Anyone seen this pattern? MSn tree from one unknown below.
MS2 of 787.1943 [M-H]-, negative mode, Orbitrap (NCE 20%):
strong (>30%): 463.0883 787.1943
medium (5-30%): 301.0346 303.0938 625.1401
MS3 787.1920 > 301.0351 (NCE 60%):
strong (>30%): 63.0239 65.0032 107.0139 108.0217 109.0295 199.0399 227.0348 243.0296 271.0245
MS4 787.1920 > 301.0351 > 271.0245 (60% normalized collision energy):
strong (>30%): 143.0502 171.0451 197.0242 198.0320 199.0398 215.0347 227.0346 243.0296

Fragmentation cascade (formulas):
C33H39O22- -(C18H30O15)-> C15H9O7- -(CH2O)-> C14H7O6-
Formula: C33H40O22
Class: Phenylpropanoids and polyketides > Flavonoids
Np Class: Shikimates and Phenylpropanoids / Flavonoids
Smiles: O=c1c(OC2OC(CO)C(O)C(O)C2O)c(-c2ccc(O)c(O)c2)oc2cc(OC3OC(COC4OC(CO)C(O)C(O)C4O)C(O)C(O)C3O)cc(O)c12
Name: Quercetin 3-O-beta-D-glucose-7-O-beta-D-gentiobioside
